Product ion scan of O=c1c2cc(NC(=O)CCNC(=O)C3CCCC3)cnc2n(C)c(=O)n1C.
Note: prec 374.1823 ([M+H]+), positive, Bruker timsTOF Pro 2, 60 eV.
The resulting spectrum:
S (30-100%):
69.071 97.066 98.097 114.092 122.072 150.067 205.073 207.088
M (5-30%):
93.046 148.051 163.099 192.065
Ion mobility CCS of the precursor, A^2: 201.1
